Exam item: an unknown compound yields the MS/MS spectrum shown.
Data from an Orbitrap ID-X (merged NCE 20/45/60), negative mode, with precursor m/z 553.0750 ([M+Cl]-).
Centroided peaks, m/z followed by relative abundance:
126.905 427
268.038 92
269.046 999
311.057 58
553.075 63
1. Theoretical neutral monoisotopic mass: 518.1060
2. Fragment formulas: 311.057 C17H11O6-; 269.046 C15H9O5-; 268.038 C15H8O5-
3. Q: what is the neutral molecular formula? C24H22O13
4. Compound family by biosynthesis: Shikimates and Phenylpropanoids > Flavonoids
5. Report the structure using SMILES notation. O=C(O)CC(=O)OCC1OC(Oc2cc(O)c3c(=O)cc(-c4ccc(O)cc4)oc3c2)C(O)C(O)C1O
6. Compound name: 6''-Malonylcosmosiin
